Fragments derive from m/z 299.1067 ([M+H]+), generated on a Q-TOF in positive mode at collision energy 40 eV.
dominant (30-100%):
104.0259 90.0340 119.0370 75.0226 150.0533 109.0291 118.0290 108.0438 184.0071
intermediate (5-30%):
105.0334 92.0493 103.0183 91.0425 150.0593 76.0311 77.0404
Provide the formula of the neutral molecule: C13H18N2O4S
Known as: 3-(cyclopentylsulfamoyl)-N-methoxybenzamide
Candidate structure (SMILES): CONC(=O)c1cccc(S(=O)(=O)NC2CCCC2)c1
